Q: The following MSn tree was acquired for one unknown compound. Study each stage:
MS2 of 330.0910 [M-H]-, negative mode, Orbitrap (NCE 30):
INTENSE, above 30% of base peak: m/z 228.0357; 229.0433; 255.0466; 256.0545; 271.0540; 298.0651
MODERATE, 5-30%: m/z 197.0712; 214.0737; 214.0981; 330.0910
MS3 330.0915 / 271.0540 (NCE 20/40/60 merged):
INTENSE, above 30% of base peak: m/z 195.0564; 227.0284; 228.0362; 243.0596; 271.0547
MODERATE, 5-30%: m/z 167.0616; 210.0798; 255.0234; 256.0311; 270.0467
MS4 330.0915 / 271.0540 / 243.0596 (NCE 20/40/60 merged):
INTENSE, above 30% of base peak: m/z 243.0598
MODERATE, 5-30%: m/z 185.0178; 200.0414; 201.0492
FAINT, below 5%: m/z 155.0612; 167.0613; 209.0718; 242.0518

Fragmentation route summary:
C16H16N3O3S-, minus C2H5NO gives C14H11N2O2S-, minus CO gives C13H11N2OS-
formula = C16H17N3O3S
smiles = COc1cccc2c1N(C(=O)c1csc(NC(C)=O)n1)CCC2
